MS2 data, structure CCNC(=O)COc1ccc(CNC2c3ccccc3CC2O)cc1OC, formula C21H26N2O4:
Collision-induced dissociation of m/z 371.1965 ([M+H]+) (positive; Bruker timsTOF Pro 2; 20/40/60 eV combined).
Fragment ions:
222.1131	100
86.0602	31
137.0600	13
Collision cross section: 187.9
